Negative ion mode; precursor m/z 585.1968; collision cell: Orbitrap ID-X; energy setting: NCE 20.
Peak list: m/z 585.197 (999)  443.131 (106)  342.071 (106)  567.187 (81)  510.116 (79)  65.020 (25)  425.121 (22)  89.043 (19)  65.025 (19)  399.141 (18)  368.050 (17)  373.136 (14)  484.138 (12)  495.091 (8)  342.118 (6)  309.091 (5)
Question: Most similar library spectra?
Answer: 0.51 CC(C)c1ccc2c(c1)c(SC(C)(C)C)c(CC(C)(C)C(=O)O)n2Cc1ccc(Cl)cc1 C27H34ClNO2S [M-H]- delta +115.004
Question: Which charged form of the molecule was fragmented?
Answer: [M-H]-
Question: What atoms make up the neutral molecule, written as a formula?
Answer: C34H35ClN2O3S
Question: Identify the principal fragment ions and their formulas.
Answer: 567.187 C34H32ClN2O2S-; 342.071 C19H17ClNOS-
Question: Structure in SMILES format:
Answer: CC(C)(C)Sc1c(CC(C)(C)C(=O)O)n(Cc2ccc(Cl)cc2)c2ccc(OCc3ccc4ccccc4n3)cc12
Question: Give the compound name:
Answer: Quiflapon
